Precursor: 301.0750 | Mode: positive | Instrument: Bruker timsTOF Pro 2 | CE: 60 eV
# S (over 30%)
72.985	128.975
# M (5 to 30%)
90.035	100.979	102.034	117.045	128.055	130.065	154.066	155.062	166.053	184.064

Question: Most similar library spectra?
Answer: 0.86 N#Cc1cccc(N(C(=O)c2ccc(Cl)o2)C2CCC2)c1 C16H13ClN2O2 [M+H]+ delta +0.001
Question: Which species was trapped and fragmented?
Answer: [M+H]+
Question: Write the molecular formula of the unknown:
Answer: C16H13ClN2O2
Question: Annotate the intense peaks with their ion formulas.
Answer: 128.975 C5H2ClO2+; 102.034 C7H4N+; 72.985 C3H2Cl+
Question: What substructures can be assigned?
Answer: amide, nitrile, benzene ring, furan, aryl chloride
Question: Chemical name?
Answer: 5-chloro-N-(2-cyanophenyl)-N-cyclobutylfuran-2-carboxamide
Question: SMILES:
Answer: N#Cc1ccccc1N(C(=O)c1ccc(Cl)o1)C1CCC1
